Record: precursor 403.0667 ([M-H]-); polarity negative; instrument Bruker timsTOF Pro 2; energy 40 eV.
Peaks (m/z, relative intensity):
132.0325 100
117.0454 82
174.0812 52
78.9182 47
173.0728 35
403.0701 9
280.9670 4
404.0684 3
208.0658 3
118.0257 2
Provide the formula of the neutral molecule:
C19H21BrN2O3
SMILES:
COc1cc(CN2CC(C)C(=O)Nc3ccccc32)cc(Br)c1OC
